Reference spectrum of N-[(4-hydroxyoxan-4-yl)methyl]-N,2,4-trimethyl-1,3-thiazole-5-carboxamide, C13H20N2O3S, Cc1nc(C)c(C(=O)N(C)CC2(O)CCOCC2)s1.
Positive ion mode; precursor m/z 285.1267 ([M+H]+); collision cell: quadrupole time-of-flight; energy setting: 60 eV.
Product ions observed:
medium: [77.039; 82.066; 94.066; 98.096; 126.037; 127.045; 140.017]
large: [70.996; 73.011; 112.022; 113.030; 114.037]
CCS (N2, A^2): 167.9
